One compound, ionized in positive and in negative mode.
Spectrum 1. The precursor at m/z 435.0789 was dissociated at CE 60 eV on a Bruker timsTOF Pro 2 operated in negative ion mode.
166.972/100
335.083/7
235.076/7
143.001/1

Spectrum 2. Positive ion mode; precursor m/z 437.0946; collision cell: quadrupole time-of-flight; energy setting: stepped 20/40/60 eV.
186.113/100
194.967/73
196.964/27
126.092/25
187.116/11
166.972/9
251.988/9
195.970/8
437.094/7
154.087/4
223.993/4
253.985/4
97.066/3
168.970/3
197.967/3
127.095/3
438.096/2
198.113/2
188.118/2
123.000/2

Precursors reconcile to 436.0862 from 435.0789 as [M-H]-; 436.0873 from 437.0946 as [M+H]+.
formula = C20H21ClN2O5S
fragments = from the [M-H]- precursor, 166.972 C8H4ClS-
smiles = COC(=O)C12CCOCC1CN(C(=O)CNC(=O)c1sc3ccccc3c1Cl)C2
